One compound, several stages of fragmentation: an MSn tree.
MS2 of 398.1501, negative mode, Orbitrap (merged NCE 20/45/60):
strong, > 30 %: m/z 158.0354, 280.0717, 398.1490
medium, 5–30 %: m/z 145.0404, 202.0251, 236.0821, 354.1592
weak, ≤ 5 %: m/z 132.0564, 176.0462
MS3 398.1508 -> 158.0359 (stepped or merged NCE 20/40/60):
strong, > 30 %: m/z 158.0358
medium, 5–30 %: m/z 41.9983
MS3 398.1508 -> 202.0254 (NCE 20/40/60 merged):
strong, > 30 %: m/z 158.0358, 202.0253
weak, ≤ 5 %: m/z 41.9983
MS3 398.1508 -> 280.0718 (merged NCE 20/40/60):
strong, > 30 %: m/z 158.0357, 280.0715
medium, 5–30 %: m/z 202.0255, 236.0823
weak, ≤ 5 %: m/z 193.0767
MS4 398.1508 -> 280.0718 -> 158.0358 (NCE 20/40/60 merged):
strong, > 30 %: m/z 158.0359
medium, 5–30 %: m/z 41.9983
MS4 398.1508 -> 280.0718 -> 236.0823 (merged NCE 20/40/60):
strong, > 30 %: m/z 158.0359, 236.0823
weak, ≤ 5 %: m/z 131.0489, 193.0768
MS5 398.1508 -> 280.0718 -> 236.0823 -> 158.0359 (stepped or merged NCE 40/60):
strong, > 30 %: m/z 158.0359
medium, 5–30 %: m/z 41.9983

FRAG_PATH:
C24H20N3O3- -(C16H16O2)-> C8H4N3O-
C24H20N3O3- -(C15H16)-> C9H4N3O3-
C24H20N3O3- -(C9H10)-> C15H10N3O3- -(C7H6O2)-> C8H4N3O-
C24H20N3O3- -(C9H10)-> C15H10N3O3- -(CO2)-> C14H10N3O- -(C6H6)-> C8H4N3O-
Adduct	[M-H]-
Formula	C24H21N3O3
Class	Organoheterocyclic compounds > Benzimidazoles
Smiles	O=C(O)c1ccc2c(c1)nc(NC(=O)c1ccccc1)n2CCCc1ccccc1
